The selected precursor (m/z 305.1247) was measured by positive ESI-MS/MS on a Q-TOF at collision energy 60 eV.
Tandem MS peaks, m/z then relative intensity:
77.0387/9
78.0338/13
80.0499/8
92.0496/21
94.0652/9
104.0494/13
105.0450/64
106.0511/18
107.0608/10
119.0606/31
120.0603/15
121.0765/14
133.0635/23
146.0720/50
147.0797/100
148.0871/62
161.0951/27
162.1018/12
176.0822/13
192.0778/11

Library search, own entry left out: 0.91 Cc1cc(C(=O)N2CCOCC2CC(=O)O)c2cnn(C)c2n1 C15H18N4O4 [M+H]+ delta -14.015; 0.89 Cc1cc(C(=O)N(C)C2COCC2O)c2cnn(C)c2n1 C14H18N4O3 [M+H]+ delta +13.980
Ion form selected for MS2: [M+H]+
Give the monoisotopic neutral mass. 304.1172
Formulas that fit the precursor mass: C14H16N4O4 (+0.9 ppm), C10H21FO9 (+1.5 ppm), C13H20O8 (+5.3 ppm), C9H22F2N4OS2 (-9.5 ppm); 41 CHNOPSFCl formulas within 10 ppm
Top-ranked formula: C14H16N4O4
Assign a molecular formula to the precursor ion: C14H17N4O4+
What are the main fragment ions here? 176.0822 C9H10N3O+; 148.0871 C8H10N3+; 146.0720 C8H8N3+
Library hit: 4-{1,6-dimethyl-1H-pyrazolo[3,4-b]pyridine-4-carbonyl}morpholine-3-carboxylic acid
Structure, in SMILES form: Cc1cc(C(=O)N2CCOCC2C(=O)O)c2cnn(C)c2n1
